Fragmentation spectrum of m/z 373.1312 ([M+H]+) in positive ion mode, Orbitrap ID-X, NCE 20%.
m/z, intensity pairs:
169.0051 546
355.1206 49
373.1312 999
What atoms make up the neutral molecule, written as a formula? C20H21ClN2O3. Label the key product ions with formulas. 355.1206 C20H20ClN2O2+, 169.0051 C8H6ClO2+. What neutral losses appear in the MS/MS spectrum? H2O (water) to 355.1206. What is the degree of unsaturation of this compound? 11. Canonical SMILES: COc1ccc(Cl)cc1C(=O)Nc1ccc(C)c(N2CCCCC2=O)c1.
